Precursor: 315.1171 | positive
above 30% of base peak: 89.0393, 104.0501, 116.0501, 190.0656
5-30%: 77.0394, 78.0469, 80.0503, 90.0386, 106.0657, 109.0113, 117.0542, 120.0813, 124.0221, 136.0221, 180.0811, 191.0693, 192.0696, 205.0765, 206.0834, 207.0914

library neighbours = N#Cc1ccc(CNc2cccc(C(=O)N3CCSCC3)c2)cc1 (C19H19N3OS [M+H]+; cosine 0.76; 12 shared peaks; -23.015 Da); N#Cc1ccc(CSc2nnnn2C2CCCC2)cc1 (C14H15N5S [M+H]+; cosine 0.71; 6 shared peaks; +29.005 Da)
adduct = [M+H]+
formula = C17H18N2O2S
precursor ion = C17H19N2O2S+
smiles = CCS(=O)(=O)c1ccccc1N(C)Cc1ccc(C#N)cc1
instrument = Bruker timsTOF Pro 2
collision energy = 60 eV
ccs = 172.0
